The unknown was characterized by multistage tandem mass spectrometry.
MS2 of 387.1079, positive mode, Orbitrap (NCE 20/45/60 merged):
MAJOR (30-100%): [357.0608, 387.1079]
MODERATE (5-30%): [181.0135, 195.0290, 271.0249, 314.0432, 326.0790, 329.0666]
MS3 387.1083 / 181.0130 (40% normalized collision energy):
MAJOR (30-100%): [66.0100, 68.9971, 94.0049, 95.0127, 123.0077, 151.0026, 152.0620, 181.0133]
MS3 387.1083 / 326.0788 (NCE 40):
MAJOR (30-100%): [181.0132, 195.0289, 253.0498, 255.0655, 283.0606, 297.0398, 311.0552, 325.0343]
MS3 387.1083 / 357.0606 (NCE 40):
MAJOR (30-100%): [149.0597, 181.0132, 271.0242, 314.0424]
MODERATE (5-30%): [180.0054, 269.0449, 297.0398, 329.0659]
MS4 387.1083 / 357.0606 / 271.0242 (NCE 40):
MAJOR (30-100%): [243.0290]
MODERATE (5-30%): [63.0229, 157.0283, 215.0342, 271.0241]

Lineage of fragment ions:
C20H19O8+, minus C2H5O2 gives C18H14O6+
C20H19O8+, minus C2H6 gives C18H13O8+
Adduct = [M+H]+
Formula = C20H18O8
Class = Isoflavonoids / O-methylated isoflavonoids
Np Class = Shikimates and Phenylpropanoids > Isoflavonoids
Smiles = COc1cc(-c2coc3cc4c(c(OC)c3c2=O)OCO4)cc(OC)c1OC
Name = Irisflorentin
Reported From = Iris domestica, Iris tingitana, Iris tectorum and others
